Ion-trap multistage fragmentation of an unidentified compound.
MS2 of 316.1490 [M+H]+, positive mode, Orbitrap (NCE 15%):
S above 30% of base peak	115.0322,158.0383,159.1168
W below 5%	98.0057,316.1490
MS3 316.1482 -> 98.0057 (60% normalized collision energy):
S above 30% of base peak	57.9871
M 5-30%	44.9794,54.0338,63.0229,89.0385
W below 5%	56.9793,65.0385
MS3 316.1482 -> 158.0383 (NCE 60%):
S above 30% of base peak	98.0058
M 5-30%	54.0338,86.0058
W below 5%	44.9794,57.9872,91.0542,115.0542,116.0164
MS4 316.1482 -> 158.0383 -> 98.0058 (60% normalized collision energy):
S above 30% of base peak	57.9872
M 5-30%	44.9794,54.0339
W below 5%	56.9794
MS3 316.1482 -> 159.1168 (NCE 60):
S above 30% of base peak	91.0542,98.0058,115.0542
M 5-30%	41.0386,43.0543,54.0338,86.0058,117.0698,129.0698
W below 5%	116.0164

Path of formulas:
C17H22N3OS+ -(C13H18N2O)-> C4H4NS+
C17H22N3OS+ -(C12H14)-> C5H8N3OS+ -(CH4N2O)-> C4H4NS+
C17H22N3OS+ -(C5H7N3OS)-> C12H15+
{"formula": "C17H21N3OS", "smiles": "CC1(C)CCC(NC(=O)NCc2nccs2)c2ccccc21"}
